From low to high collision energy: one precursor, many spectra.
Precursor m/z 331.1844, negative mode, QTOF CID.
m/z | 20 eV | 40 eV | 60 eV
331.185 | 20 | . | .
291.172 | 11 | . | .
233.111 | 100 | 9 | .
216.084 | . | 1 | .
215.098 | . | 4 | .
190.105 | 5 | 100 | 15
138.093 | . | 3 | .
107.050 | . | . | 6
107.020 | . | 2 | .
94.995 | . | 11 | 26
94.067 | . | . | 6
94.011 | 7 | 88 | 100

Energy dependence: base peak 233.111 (C10H15F2N2O2-) at low CE -> 94.011 (C2H2F2NO-) at high CE.
What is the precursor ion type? [M-H]-. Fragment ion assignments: 291.172 C16H23N2O3-, 233.111 C10H15F2N2O2-, 190.105 C9H14F2NO-, 94.011 C2H2F2NO-. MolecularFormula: C16H26F2N2O3. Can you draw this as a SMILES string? NC(=O)CC1CCCN(C(=O)C(F)(F)C2(O)CCCCC2)CC1. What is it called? 2-{1-[2,2-difluoro-2-(1-hydroxycyclohexyl)acetyl]azepan-4-yl}acetamide.
